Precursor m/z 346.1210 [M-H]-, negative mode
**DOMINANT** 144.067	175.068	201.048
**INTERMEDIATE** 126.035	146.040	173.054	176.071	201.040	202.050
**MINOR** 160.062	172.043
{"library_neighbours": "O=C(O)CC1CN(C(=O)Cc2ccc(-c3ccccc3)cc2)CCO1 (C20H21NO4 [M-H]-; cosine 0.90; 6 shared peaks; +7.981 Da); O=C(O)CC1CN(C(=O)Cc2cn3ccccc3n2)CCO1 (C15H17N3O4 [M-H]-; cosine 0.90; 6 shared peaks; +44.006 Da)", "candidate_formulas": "C17H18FN3O4 (+0.4 ppm), C13H17N9OS (+1.7 ppm), C25H17NO (-7.9 ppm), C10H21N9OS2 (-8.0 ppm); 74 CHNOPSFCl formulas within 10 ppm", "formula": "C17H18FN3O4", "fragments": "201.048 C11H6FN2O-; 175.068 C10H8FN2-; 173.054 C10H6FN2-; 160.062 C6H10NO4-; 146.040 C9H5FN-; 144.067 C6H10NO3-; 126.035 C9H4N-", "smiles": "C(=O)(O)CC1CN(C(=O)Cc2ccn(-c3ccc(F)cc3)n2)CCO1", "instrument": "Bruker timsTOF Pro 2", "collision_energy": "40 eV", "ccs": "187.8"}
